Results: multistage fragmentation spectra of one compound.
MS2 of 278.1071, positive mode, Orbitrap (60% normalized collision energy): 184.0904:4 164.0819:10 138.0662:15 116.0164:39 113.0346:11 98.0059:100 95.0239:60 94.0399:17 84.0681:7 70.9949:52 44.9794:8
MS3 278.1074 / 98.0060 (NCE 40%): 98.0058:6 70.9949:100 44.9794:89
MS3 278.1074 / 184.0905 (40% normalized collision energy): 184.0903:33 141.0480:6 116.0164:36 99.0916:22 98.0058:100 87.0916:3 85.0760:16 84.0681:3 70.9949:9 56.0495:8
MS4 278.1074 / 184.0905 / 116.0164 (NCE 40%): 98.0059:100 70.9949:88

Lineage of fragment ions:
C12H16N5OS+, minus C8H12N4O gives C4H4NS+
C12H16N5OS+, minus C4H2N2O gives C8H14N3S+
{"adduct": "[M+H]+", "formula": "C12H15N5OS", "smiles": "O=C(c1ccn[nH]1)N1CCN(Cc2cscn2)CC1"}
